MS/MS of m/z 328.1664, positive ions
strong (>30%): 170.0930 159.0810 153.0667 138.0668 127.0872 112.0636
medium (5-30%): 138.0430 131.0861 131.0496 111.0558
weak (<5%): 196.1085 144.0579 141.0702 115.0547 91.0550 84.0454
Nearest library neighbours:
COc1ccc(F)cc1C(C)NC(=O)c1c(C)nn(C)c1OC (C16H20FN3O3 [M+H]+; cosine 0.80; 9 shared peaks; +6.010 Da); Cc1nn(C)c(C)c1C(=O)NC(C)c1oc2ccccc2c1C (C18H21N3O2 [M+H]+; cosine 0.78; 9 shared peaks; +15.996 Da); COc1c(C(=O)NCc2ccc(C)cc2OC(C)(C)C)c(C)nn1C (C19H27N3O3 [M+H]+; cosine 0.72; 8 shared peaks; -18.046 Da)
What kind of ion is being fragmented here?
[M+H]+
What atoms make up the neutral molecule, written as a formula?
C18H21N3O3
What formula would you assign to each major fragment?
170.0930 C7H12N3O2+, 159.0810 C11H11O+, 153.0667 C7H9N2O2+, 138.0668 C6H8N3O+, 127.0872 C6H11N2O+
Q: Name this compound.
5-methoxy-1,3-dimethyl-N-[(1S)-1-(3-methyl-1-benzofuran-2-yl)ethyl]-1H-pyrazole-4-carboxamide
SMILES:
COc1c(C(=O)NC(C)c2oc3ccccc3c2C)c(C)nn1C
Instrument:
Bruker timsTOF Pro 2
CE:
40 eV
CCS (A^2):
181.8
